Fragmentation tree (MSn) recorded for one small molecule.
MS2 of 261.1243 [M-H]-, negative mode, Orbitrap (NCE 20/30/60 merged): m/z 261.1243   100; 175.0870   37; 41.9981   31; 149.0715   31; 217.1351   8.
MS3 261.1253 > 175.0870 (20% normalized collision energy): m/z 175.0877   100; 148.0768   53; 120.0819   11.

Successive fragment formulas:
C14H17N2O3- -(C4H6O2)-> C10H11N2O-
Q: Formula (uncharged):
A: C14H18N2O3
Q: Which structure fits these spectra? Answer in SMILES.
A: Cc1cc(C)nc(C(=O)NC2CC(CC(=O)O)C2)c1
